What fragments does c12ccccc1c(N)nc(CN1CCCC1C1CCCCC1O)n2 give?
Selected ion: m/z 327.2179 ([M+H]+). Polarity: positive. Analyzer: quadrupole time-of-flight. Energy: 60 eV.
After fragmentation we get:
<pre>
77.0390 <16> <C6H5+>
79.0548 <11> <C6H7+>
82.0652 <10> <C5H8N+>
84.0811 <63> <C5H10N+>
91.0552 <14> <C7H7+>
119.0609 <31>
122.0969 <24> <C8H12N+>
129.0455 <70> <C8H5N2+>
146.0720 <57> <C8H8N3+>
158.0718 <44> <C9H8N3+>
159.0798 <100>
187.0988 <13> <C10H11N4+>
</pre>
Collision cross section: 179.4
